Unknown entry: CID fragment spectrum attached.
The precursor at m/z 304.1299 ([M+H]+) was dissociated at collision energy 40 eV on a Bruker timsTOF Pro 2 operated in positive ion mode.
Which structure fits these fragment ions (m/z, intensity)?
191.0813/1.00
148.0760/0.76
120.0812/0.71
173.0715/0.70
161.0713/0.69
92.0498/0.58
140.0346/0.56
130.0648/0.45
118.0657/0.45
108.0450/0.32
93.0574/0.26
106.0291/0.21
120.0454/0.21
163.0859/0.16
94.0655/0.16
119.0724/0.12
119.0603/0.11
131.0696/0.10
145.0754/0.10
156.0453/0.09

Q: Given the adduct [M+H]+, what is the neutral mass? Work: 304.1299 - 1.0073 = 303.1226 Da.
My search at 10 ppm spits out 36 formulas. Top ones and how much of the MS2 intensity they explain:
C15H17N3O4 +2.4 ppm, 100%
C13H22NO5P -3.1 ppm, 83%
C9H18N7O3P +5.8 ppm, 100%
C13H14FN7O -5.8 ppm, 93%
C10H15F2N7O2 -9.6 ppm, 90%
Tied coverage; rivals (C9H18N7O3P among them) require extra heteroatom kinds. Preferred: C15H17N3O4, +2.4 ppm, RDBE 9.
What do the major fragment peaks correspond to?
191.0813 C10H11N2O2+, loss of C5H7NO2
173.0715 C10H9N2O+, loss of C5H9NO3
161.0713 C9H9N2O+, loss of C6H9NO3
148.0760 C9H10NO+, loss of C6H8N2O3
140.0346 C6H6NO3+, loss of C9H12N2O
120.0812 C8H10N+, loss of C7H8N2O4
92.0498 C6H6N+, loss of C9H12N2O4
Spectrum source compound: COCc1cc(C(=O)NC2CCOC2c2cccnc2)no1, C15H17N3O4.
